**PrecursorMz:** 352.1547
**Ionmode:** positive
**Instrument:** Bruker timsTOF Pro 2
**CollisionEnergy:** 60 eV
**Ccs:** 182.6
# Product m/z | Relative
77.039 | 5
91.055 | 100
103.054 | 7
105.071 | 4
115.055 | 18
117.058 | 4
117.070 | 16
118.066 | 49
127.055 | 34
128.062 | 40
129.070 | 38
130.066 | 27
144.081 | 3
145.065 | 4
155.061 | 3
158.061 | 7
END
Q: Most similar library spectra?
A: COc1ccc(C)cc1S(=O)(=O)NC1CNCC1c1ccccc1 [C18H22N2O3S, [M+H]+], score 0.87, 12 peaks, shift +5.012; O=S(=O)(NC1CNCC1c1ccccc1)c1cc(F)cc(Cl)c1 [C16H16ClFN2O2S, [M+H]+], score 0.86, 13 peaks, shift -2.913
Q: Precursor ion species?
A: [M+H]+
Q: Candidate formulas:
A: C21H21NO4 (+1.0 ppm), C9H21F4N7OS (+2.8 ppm), C9H24F3N7S2 (-3.6 ppm), C16H21F4NO3 (+4.7 ppm), C13H25F4NO3S (-4.9 ppm); 58 CHNOPSFCl formulas within 10 ppm
Q: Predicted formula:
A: C21H21NO4
Q: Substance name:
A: 2-[1-(4-phenyloxolane-3-carbonyl)-2,3-dihydro-1H-indol-3-yl]acetic acid
Q: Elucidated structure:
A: O=C(O)CC1CN(C(=O)C2COCC2c2ccccc2)c2ccccc21
